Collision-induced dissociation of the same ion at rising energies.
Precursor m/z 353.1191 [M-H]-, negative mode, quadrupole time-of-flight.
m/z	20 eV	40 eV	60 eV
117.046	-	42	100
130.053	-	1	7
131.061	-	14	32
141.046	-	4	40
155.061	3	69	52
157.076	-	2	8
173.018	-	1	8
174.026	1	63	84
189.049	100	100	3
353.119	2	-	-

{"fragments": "189.049 C10H9N2S-; 174.026 C9H6N2S-", "formula": "C17H18N6OS", "smiles": "Cc1cc(-c2ncccc2NC(=O)NC2CCc3ncnn3C2)cs1"}
